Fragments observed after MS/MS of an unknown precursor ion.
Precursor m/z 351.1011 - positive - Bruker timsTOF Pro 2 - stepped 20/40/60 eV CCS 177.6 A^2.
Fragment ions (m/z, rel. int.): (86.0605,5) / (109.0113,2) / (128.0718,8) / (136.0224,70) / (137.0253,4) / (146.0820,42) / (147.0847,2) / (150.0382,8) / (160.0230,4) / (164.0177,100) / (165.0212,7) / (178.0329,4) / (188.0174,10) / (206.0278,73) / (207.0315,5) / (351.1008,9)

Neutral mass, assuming [M+H]+: 351.1011 - 1.0073 = 350.0938 Da.
112 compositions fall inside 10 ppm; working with C16H18N2O5S (+0.5 ppm; RDBE 9).
Consistent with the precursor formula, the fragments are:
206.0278 C10H8NO2S+, loss of C6H11NO3
188.0174 C10H6NOS+, loss of C6H13NO4
164.0177 C8H6NOS+, loss of C8H13NO4
150.0382 C8H8NS+, loss of C8H11NO5
146.0820 C6H12NO3+, loss of C10H7NO2S
136.0224 C7H6NS+, loss of C9H13NO5
128.0718 C6H10NO2+, loss of C10H9NO3S
Explained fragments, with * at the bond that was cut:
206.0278 *C(=O)CC1Sc2ccccc2NC1=O
164.0177 *C1Sc2ccccc2NC1=O
146.0820 *N1CCOC(CC(=O)O)C1
Output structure c1ccc2c(c1)NC(=O)C(CC(=O)N1CCOC(CC(=O)O)C1)S2, formula C16H18N2O5S.
